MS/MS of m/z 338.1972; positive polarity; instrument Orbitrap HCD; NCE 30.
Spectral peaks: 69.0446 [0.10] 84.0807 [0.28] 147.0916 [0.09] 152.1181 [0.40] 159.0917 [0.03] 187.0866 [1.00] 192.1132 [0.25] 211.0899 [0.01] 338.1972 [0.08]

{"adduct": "[M+H]+", "neutral_mass": "337.1903", "precursor_ion": "C19H24N5O+", "fragments": "192.1132 C10H14N3O+; 187.0866 C11H11N2O+; 152.1181 C8H14N3+; 147.0916 C9H11N2+; 84.0807 C5H10N+; 69.0446 C3H5N2+", "diagnostic_ions": "84.0807 = tetrahydropyridinium (piperidine type)", "formula": "C19H23N5O", "rdbe": "11", "groups": "amide; benzene ring; piperidine; imidazole", "smiles": "CCc1nc2ccccc2n1CC(=O)N1CCCCC1c1ncc[nH]1"}
